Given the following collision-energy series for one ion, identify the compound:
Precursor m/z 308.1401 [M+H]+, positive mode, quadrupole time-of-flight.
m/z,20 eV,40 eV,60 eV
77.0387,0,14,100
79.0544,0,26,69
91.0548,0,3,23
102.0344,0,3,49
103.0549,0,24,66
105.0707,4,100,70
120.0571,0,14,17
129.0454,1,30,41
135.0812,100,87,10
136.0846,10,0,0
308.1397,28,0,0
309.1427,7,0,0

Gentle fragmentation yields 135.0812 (C9H11O+) as the main ion, while stronger fragmentation makes 77.0387 (C6H5+) the main ion.
Identify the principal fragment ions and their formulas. 135.0812 C9H11O+, 129.0454 C8H5N2+, 105.0707 C8H9+, 103.0549 C8H7+, 91.0548 C7H7+, 79.0544 C6H7+, 77.0387 C6H5+. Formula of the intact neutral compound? C18H17N3O2. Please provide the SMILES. COc1ccccc1CCNC(=O)c1cnc2ccccc2n1.
